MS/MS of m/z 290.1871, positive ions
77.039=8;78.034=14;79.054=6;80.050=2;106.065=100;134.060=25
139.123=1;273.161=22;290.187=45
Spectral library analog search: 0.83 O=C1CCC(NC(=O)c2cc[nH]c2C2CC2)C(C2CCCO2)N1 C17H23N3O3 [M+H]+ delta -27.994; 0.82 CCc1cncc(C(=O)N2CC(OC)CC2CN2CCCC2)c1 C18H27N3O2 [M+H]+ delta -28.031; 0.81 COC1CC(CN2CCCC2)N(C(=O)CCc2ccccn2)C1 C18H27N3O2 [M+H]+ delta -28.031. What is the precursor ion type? [M+H]+. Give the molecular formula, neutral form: C16H23N3O2. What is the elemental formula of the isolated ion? C16H24N3O2+. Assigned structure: CCc1cccnc1C(=O)N1CCCC(CC(N)=O)CC1. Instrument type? Bruker timsTOF Pro 2. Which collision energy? 20/40/60 eV combined. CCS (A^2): 163.7.
